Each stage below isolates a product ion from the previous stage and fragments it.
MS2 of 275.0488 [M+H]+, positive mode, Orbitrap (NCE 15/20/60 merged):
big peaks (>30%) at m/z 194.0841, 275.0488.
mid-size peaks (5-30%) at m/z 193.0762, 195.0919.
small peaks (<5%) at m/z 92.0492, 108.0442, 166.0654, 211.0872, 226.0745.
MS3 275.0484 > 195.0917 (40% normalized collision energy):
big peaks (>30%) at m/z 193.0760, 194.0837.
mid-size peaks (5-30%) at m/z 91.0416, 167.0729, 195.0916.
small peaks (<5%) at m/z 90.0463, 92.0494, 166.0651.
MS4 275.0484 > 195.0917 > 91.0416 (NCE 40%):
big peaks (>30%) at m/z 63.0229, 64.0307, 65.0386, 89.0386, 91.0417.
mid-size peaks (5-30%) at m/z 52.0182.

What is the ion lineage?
C13H11N2O3S+ -(O3S)-> C13H11N2+
Formula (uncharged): C13H10N2O3S
Structure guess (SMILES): O=S(=O)(O)c1ccc2nc(-c3ccccc3)[nH]c2c1
Can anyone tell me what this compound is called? Ensulizole
